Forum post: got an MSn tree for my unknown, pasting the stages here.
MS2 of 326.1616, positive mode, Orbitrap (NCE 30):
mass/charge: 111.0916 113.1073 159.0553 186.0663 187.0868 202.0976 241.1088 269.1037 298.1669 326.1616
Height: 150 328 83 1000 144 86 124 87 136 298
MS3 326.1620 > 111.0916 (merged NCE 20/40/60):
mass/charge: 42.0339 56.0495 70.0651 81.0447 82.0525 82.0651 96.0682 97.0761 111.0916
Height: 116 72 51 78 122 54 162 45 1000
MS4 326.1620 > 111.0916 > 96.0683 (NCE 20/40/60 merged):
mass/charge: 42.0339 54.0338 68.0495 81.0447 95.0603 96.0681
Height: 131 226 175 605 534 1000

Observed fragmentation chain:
C17H20N5O2+ -(C11H9N3O2)-> C6H11N2+ -(CH3)-> C5H8N2+
Ionized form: [M+H]+. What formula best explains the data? C17H19N5O2. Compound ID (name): 1-cyclopropyl-4-[5-methyl-2-(4H-1,2,4-triazol-4-yl)benzoyl]piperazin-2-one. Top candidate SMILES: Cc1ccc(-n2cnnc2)c(C(=O)N2CCN(C3CC3)C(=O)C2)c1.
